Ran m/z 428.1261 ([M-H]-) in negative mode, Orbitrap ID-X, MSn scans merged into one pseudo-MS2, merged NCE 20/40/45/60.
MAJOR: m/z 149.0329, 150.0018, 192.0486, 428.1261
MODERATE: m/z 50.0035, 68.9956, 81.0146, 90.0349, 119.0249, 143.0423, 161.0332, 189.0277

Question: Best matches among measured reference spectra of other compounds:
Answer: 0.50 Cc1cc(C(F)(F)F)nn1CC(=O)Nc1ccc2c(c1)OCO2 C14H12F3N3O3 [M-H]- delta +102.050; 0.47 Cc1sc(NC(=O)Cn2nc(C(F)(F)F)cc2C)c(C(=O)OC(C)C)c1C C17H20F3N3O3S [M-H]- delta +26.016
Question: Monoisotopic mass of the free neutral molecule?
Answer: 429.1334
Question: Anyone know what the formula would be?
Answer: C19H22F3N3O3S
Question: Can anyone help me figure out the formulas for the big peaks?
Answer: 192.0486 C10H10NOS-; 150.0018 C7H4NOS-; 149.0329 C5H4F3N2-
Question: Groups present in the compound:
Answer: ester; amide; thiophene; pyrazole; trifluoromethyl
Question: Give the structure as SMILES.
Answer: C1(C)CCc2c(sc(NC(=O)Cn3nc(C(F)(F)F)cc3C)c2C(=O)OCC)C1
